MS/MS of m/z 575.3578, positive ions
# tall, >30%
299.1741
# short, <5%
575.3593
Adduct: [2M+Na]+
Formula: C16H24N2O2
Precursor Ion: C32H48N4NaO4+
Instrument: Bruker timsTOF Pro 2
Collision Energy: 20 eV
Ccs: 249.8
